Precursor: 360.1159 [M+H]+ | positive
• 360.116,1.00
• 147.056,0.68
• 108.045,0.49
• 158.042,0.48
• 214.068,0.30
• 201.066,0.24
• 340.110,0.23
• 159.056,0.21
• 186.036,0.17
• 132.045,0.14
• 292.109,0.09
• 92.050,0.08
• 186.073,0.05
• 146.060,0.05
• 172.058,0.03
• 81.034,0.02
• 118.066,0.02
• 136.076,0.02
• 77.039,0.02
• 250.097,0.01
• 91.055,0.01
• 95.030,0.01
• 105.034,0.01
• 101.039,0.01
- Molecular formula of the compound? C18H15F2N3O3
- Key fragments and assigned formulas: 340.110 C18H15FN3O3+, 214.068 C10H10F2NO2+, 201.066 C11H9N2O2+, 158.042 C7H6F2NO+, 108.045 C6H6NO+
- Unsaturation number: 12
- SMILES: O=C(CCn1ncc(=O)c2ccccc21)Nc1ccc(OC(F)F)cc1
- Annotated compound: N-[4-(difluoromethoxy)phenyl]-3-(4-oxo-1,4-dihydrocinnolin-1-yl)propanamide
- Instrument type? Bruker timsTOF Pro 2
- Which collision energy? stepped 20/40/60 eV
- Collision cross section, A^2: 182.8
